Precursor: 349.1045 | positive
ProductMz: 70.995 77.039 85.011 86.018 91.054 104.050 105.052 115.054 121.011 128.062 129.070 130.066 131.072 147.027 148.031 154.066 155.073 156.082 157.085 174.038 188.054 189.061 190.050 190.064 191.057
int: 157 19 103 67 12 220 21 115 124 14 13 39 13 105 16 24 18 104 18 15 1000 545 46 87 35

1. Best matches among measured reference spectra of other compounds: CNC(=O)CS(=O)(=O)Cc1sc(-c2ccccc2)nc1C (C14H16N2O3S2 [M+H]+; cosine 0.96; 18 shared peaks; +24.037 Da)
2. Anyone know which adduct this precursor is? [M+H]+
3. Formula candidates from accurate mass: C11H17ClF4N4O2 (-1.1 ppm), C17H20N2O2S2 (+1.7 ppm), C14H18F6OS (-3.0 ppm), C17H15ClF2N4 (+5.4 ppm), C14H16N6O3S (-9.3 ppm); 106 CHNOPSFCl formulas within 10 ppm
4. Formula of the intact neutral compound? C17H20N2O2S2
5. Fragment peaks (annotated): 189.061 C11H11NS+; 188.054 C11H10NS+; 86.018 C4H6S+; 85.011 C4H5S+
6. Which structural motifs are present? sulfone; nitrile; benzene ring; thiazole
7. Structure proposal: Cc1nc(-c2ccccc2)sc1CS(=O)(=O)CCC(C)(C)C#N
8. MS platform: Bruker timsTOF Pro 2
9. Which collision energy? 60 eV
10. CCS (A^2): 183.1
